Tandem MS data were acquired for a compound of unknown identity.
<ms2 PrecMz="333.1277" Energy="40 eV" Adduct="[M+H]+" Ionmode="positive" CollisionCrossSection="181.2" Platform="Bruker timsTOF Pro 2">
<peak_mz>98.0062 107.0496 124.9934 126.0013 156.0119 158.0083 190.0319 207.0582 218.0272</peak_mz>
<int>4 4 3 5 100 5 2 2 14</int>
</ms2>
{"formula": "C17H20N2O3S", "smiles": "COCc1nc(C(=O)N2CCC(Oc3ccccc3)CC2)cs1", "name": "1-[2-(methoxymethyl)-1,3-thiazole-4-carbonyl]-4-phenoxypiperidine"}
